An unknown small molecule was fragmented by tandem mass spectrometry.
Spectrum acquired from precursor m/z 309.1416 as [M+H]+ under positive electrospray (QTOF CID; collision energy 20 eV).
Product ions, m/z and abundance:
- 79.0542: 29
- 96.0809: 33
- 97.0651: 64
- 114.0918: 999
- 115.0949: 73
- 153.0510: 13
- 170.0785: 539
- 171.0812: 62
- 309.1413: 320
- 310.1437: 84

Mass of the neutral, [M+H]+ basis: 309.1416 - 1.0073 = 308.1343 Da
Taking C16H18F2N2O2 from the 32 candidates at 10 ppm (+2.2 ppm error, RDBE 8).
The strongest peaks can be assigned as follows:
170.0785 C9H10F2N+, loss of C7H9NO2
114.0918 C6H12NO+, loss of C10H7F2NO
97.0651 C6H9O+, loss of C10H10F2N2O
96.0809 C6H10N+, loss of C10H9F2NO2
These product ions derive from O=C(NC1CC2CCC1O2)NC1CC1c1c(F)cccc1F, molecular formula C16H18F2N2O2.
